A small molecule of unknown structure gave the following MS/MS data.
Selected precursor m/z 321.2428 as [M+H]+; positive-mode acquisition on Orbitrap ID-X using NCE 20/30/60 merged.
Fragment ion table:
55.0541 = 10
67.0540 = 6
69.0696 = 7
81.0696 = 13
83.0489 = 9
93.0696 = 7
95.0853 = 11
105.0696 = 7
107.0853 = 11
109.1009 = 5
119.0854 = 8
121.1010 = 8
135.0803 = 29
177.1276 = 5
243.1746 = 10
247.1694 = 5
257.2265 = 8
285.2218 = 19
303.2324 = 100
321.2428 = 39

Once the [M+H]+ adduct is accounted for, M = 321.2428 - 1.0073 = 320.2355 Da.
With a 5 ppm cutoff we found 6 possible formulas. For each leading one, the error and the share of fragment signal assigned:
C13H32N6OS -1.0 ppm, 60%
C20H32O3 +1.2 ppm, 90%
C17H33FO4 -2.4 ppm, 45%
C13H32N6OS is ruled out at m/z 257.2265, a fragment that C20H32O3 explains as C19H29+.
Best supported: C20H32O3, mass error +1.2 ppm, RDBE 5.
Going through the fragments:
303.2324 C20H31O2+, loss of water (H2O)
285.2218 C20H29O+, loss of two waters (H4O2)
135.0803 C9H11O+, loss of C11H22O2
107.0853 C8H11+, loss of C12H22O3
81.0696 C6H9+, loss of C14H24O3
Which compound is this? DITERPENE DERIV 329, C20H32O3, SMILES C1(C)CCC2(C)C(C)=CC(=O)CC2C1(C)CCC(C)CC(=O)O.
Assign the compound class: Prenol lipids / Diterpenoids
Most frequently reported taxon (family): Asteraceae
